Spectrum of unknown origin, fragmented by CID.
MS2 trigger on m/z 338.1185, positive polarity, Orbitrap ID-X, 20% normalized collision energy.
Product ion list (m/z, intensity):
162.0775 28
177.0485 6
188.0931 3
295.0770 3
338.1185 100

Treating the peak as [M+H]+ leaves a neutral of 338.1185 - 1.0073 = 337.1112 Da.
Exam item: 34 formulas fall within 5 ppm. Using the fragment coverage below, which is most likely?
C10H14F3N7O3 +0.6 ppm, 93%
C16H15N7S +0.8 ppm, 100%
C13H16FN7OS -2.6 ppm, 100%
C15H20ClN5S -4.7 ppm, 93%
Coverage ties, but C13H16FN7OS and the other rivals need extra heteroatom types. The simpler C16H15N7S is right (+0.8 ppm; RDBE 13).
How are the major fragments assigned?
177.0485 C9H9N2S+, loss of C7H7N5
162.0775 C7H8N5+, loss of C9H8N2S
Conclusion: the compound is c1nc2ncnc(N3CCN(c4nc5ccccc5s4)CC3)c2[nH]1, formula C16H15N7S.
